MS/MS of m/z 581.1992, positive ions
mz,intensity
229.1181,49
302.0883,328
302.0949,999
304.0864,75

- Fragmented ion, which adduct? [2M+Na]+
- If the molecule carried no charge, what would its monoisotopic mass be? 279.1041
- Which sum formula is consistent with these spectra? C13H17N3O2S
- Instrument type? Bruker timsTOF Pro 2
- Which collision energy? 60 eV
- CCS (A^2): 236.1
